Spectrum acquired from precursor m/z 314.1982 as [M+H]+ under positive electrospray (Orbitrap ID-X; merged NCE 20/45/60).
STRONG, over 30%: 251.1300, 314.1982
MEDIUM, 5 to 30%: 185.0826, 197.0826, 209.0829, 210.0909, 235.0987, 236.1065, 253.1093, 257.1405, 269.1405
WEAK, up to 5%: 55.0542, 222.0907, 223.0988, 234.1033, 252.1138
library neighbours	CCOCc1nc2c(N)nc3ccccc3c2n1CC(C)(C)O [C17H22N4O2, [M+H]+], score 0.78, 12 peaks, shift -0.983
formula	C17H23N5O
fragments	269.1405 C15H17N4O+; 251.1300 C15H15N4+; 185.0826 C10H9N4+
smiles	CCNCc1nc2c(N)nc3ccccc3c2n1CC(C)(C)O
name	Gardiquimod
